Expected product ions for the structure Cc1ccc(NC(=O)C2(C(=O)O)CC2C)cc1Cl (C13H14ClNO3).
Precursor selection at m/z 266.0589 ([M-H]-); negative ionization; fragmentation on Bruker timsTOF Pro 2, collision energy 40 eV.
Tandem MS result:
MAJOR: 140.027 [C7H7ClN-] | MODERATE: 186.092 [C12H12NO-], 222.069 [C12H13ClNO-] | MINOR: 144.046 [C9H6NO-], 171.068 [C11H9NO-]
CCS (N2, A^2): 162.9
